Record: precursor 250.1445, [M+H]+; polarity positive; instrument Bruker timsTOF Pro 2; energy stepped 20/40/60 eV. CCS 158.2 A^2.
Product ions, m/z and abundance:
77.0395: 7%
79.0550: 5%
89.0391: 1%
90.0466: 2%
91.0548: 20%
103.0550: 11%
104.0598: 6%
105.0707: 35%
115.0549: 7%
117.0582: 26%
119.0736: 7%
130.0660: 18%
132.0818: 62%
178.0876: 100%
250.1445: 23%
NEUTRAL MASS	249.1365
FORMULA	C14H19NO3
FRAGMENTS	178.0876 C10H12NO2+; 132.0818 C9H10N+; 130.0660 C9H8N+; 119.0736 C8H9N+; 117.0582 C8H7N+; 105.0707 C8H9+; 103.0550 C8H7+; 91.0548 C7H7+
DIAGNOSTIC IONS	91.0548 = benzyl/tropylium, 77.0395 = phenyl
GROUPS	carboxylic acid, tertiary amine, benzene ring, morpholine
SMILES	CC1(C)COC(c2ccccc2)CN1CC(=O)O
